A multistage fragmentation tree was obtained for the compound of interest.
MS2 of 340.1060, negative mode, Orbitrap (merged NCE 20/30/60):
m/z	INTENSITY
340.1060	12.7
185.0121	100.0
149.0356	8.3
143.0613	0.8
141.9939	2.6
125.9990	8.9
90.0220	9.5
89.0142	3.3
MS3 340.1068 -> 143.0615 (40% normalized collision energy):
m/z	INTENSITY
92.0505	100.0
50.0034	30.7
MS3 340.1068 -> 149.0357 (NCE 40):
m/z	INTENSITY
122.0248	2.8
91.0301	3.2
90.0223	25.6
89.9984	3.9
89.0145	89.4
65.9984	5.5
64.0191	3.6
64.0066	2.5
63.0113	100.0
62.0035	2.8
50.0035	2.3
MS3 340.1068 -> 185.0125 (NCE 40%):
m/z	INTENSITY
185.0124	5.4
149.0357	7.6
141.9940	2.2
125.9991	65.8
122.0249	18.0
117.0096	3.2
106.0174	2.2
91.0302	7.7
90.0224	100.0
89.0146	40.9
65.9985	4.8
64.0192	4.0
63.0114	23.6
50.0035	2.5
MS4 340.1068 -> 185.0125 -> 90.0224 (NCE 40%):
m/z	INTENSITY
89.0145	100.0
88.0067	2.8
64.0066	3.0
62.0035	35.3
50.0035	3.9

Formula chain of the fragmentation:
C15H19ClN3O4- -(C8H14ClNO2)-> C7H5N2O2-
C15H19ClN3O4- -(C8H13NO2)-> C7H6ClN2O2- -(C2H4ClO2)-> C5H2N2-
Adduct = [M-H]-
Formula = C15H20ClN3O4
Smiles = COC(=O)c1ncc(NC(=O)NCC2CCCC(C)O2)cc1Cl
